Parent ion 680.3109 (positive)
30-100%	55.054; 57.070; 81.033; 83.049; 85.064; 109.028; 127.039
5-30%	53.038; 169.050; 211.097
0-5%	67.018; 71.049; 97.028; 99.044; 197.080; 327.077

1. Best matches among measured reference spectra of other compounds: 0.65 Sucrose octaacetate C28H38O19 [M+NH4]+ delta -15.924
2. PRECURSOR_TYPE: [M+NH4]+
3. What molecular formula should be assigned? C30H46O16
4. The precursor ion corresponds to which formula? C30H50NO16+
5. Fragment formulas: 211.097 C11H15O4+, 127.039 C6H7O3+, 109.028 C6H5O2+, 85.064 C5H9O+, 83.049 C5H7O+, 81.033 C5H5O+, 57.070 C4H9+, 55.054 C4H7+
6. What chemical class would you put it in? Saccharolipids
7. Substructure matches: ester, alcohol, glycoside
8. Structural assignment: CC=C(C)C(=O)OC1C(OC2(COC(=O)CC(C)C)OC(COC(=O)C(C)C)C(OC(C)=O)C2O)OC(COC(C)=O)C(O)C1O
9. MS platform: Orbitrap ID-X
10. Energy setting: NCE 60%
